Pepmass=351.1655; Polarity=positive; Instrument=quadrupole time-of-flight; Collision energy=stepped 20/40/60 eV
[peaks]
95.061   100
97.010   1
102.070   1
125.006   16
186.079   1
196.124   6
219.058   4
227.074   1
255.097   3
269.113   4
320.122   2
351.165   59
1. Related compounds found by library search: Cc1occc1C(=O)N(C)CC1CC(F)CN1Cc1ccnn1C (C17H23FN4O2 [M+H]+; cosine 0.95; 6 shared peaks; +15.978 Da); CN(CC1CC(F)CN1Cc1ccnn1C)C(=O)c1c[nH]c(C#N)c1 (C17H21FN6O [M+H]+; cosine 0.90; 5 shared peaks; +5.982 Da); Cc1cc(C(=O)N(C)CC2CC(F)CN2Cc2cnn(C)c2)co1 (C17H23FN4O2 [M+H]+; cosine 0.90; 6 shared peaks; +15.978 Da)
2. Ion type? [M+H]+
3. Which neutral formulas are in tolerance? C17H23FN4OS (+1.6 ppm), C14H19FN8O2 (-9.4 ppm), C14H24ClF5N2 (+9.7 ppm); 56 CHNOPSFCl formulas within 10 ppm
4. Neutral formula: C17H23FN4OS
5. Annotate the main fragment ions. 219.058 C11H11N2OS+, 196.124 C10H15FN3+, 125.006 C6H5OS+
6. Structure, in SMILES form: Cc1cscc1C(=O)N(C)CC1CC(F)CN1Cc1ccnn1C
